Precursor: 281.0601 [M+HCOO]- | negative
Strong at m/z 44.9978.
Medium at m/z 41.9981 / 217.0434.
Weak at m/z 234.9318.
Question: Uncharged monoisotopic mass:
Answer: 236.0619
Question: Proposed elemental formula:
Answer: C11H12N2O2S
Question: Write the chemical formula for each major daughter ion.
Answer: 217.0434 C11H9N2OS-, 44.9978 CHO2-, 41.9981 CNO-
Question: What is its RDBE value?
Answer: 7
Question: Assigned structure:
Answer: CC(c1cc2ccccc2s1)N(O)C(N)=O
Question: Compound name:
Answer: Zileuton
Question: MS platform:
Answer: Orbitrap ID-X
Question: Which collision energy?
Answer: NCE 20
